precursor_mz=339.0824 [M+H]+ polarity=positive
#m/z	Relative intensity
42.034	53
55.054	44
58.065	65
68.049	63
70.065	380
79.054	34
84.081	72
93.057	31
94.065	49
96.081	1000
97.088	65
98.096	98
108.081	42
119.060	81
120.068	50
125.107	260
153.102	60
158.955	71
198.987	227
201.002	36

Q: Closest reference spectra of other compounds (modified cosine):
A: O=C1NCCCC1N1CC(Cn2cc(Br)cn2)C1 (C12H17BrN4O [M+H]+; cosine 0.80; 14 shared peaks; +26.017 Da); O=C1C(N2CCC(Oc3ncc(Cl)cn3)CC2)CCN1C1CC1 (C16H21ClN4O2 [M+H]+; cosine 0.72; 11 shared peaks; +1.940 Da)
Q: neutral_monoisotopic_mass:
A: 338.0742
Q: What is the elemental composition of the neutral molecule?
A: C14H19BrN4O
Q: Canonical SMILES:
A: O=C1C(N2CC(Cn3cc(Br)cn3)C2)CCN1C1CC1
Q: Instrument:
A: Orbitrap ID-X
Q: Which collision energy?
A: NCE 60%
